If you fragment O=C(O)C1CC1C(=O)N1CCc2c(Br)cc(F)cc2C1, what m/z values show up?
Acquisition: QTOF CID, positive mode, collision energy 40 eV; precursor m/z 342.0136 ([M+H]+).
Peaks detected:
**S (above 30% of base peak)** 134.0527 [C9H7F+]
**M (5-30%)** 124.0398 [C6H6NO2+],133.0453 [C9H6F+],177.0585 [C10H8FNO+],200.0859 [C13H11FN+],212.9711 [C9H7BrF+],227.9818 [C9H8BrFN+],245.0851 [C14H12FNO2+]
